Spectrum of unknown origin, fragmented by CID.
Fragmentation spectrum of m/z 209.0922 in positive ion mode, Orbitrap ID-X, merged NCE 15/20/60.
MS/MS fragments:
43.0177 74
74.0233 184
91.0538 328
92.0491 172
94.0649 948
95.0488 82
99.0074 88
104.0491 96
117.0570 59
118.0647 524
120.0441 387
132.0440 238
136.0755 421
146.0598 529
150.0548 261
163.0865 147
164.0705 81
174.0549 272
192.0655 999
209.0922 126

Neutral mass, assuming [M+H]+: 209.0922 - 1.0073 = 208.0849 Da.
Candidates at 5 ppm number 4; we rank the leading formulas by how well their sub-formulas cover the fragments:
C10H12N2O3 +0.6 ppm, 95%
C8H14F2N2S +1.7 ppm, 35%
C5H13ClN6O +4.7 ppm, 23%
C7H13FN2O4 -4.9 ppm, 21%
C8H14F2N2S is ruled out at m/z 146.0598, a fragment that C10H12N2O3 explains as C9H8NO+.
The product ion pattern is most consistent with C10H12N2O3 (mass error +0.6 ppm, RDBE 6).
Given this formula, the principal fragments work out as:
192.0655 C10H10NO3+, loss of ammonia (H3N)
146.0598 C9H8NO+, loss of CH5NO2
136.0755 C8H10NO+, loss of C2H3NO2
118.0647 C8H8N+, loss of C2H5NO3
94.0649 C6H8N+, loss of C4H5NO3
Substructure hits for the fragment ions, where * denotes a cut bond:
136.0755 *CC(=O)c1ccccc1N
94.0649 *c1ccccc1N
NPClassifier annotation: Amino acids and Peptides; Small peptides
Organisms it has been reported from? Homo sapiens
This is kynurenine (C10H12N2O3): Nc1ccccc1C(=O)CC(N)C(=O)O
